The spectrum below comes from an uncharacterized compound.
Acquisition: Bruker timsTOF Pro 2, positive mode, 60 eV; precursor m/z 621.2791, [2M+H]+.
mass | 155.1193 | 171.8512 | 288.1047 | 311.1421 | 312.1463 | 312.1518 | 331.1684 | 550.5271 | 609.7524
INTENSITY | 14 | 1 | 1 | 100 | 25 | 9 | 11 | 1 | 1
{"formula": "C15H22N2O3S", "name": "6-methyl-4-(2-methylbenzenesulfonyl)-octahydro-2H-pyrido[4,3-b][1,4]oxazine", "smiles": "Cc1ccccc1S(=O)(=O)N1CCOC2CCN(C)CC21"}
